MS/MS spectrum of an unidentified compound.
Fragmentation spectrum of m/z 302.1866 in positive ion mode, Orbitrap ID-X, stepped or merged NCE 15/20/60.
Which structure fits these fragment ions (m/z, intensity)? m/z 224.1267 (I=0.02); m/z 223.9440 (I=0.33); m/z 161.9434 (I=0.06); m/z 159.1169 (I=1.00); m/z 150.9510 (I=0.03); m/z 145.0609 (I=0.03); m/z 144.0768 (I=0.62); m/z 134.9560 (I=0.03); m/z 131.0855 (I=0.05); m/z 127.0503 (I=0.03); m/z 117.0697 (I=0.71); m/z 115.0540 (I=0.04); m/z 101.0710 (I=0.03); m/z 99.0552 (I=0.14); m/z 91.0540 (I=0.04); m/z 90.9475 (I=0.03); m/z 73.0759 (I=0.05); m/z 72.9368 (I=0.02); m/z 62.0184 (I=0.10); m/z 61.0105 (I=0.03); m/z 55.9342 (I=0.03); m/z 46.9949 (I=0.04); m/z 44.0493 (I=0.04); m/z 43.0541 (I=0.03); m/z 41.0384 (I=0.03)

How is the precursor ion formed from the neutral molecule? [M+H]+. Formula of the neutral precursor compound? C17H23N3O2. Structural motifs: lactam; urea; benzene ring; piperazine. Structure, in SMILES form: CC1(C)CCC(NC(=O)N2CCNC(=O)C2)c2ccccc21.
